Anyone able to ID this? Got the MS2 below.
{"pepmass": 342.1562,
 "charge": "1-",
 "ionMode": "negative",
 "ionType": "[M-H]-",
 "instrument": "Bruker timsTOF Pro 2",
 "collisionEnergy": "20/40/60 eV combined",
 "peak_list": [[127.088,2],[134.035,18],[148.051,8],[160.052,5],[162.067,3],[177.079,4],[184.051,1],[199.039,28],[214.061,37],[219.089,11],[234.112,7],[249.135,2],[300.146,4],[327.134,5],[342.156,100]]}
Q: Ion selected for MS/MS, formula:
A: C17H20N5O3-
Q: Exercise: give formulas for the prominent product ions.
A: 327.134 C16H17N5O3-; 300.146 C15H18N5O2-; 219.089 C10H11N4O2-; 214.061 C11H8N3O2-; 162.067 C8H8N3O-; 160.052 C8H6N3O-; 148.051 C7H6N3O-; 134.035 C6H4N3O-
Q: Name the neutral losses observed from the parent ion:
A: CH3 (a methyl radical) to 327.134, C2H2O (ketene) to 300.146
Q: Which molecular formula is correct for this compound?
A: C17H21N5O3
Q: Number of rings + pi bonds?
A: 10
Q: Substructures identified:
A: amide, methoxy, aniline nitrogen, pyridine, piperazine
Q: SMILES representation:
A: COc1ccc(NC(=O)c2ccc[nH]2)c(N2CCN(C(C)=O)CC2)n1
